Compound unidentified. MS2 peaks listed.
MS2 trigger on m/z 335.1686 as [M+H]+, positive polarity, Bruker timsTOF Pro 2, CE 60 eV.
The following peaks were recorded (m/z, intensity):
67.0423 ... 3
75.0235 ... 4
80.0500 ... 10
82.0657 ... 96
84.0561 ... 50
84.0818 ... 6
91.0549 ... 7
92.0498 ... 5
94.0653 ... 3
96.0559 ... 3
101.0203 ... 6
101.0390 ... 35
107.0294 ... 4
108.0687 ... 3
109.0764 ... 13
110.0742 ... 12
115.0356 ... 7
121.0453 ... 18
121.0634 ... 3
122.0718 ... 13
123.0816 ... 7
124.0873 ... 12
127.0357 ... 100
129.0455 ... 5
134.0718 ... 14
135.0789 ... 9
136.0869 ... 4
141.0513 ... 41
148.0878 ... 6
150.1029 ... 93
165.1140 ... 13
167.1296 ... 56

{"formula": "C17H20F2N4O", "smiles": "Cn1cnnc1C1CCN(C(=O)CCc2ccc(F)c(F)c2)CC1", "name": "3-(3,4-difluorophenyl)-1-[4-(4-methyl-4H-1,2,4-triazol-3-yl)piperidin-1-yl]propan-1-one"}
